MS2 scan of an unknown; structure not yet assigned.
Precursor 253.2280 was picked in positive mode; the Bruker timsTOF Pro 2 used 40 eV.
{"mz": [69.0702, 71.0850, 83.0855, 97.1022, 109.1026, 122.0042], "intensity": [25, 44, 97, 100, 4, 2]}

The [M+H]+ assignment implies a neutral mass of 253.2280 - 1.0073 = 252.2207 Da.
Entry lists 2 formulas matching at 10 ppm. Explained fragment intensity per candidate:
C15H28N2O +2.2 ppm, 99%
C8H25FN8 +8.3 ppm, 16%
Final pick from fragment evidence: C15H28N2O, at +2.2 ppm, RDBE 3.
Peak-by-peak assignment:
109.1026 C8H13+, loss of C7H16N2O
97.1022 C7H13+, loss of C8H16N2O
83.0855 C6H11+, loss of C9H18N2O
71.0850 C5H11+, loss of C10H18N2O
69.0702 C5H9+, loss of C10H20N2O
Substructure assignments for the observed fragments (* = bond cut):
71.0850 *C(C)(C)CC
69.0702 *C(C)(C)CC
The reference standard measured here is 3-cyclopropyl-1-[4-(2-methylbutan-2-yl)cyclohexyl]urea, C15H28N2O, CCC(C)(C)C1CCC(NC(=O)NC2CC2)CC1.
